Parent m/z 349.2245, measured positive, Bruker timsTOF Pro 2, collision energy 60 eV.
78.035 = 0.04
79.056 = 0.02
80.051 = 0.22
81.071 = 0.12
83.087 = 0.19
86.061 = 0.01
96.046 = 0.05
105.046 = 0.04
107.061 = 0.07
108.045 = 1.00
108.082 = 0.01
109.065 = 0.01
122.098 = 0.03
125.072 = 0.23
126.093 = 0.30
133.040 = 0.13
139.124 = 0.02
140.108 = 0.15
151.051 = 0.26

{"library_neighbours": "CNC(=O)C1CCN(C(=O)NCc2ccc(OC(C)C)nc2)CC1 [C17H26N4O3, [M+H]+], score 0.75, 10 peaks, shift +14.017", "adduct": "[M+H]+", "neutral_mass": "348.2161", "candidate_formulas": "C18H28N4O3 (+3.1 ppm), C16H25FN8 (-4.0 ppm), C12H29N8O2P (+6.1 ppm), C11H25FN10O2 (+7.5 ppm), C15H30ClFN6 (-9.3 ppm); 20 CHNOPSFCl formulas within 10 ppm", "formula": "C18H28N4O3", "groups": "amide, urea, pyridine", "name": "N-methyl-4-({[(6-propoxypyridin-3-yl)methyl]carbamoyl}amino)cyclohexane-1-carboxamide", "smiles": "N(C(=O)NCc1ccc(OCCC)nc1)C1CCC(C(=O)NC)CC1"}
